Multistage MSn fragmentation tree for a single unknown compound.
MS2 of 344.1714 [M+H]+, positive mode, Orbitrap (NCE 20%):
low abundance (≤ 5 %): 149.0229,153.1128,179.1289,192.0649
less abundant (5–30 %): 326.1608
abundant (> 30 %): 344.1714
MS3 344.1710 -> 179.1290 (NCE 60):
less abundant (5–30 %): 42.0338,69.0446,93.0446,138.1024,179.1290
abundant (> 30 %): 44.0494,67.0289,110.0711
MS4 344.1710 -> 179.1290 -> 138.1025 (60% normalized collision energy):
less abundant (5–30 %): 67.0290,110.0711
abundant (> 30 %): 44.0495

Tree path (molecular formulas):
C17H22N5O3+ -(C8H7NO3)-> C9H15N4+ -(C2H3N)-> C7H12N3+
FORMULA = C17H21N5O3
SMILES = n1c(NCC)cc(NCCNC(=O)c2ccc3c(c2)OCO3)nc1C
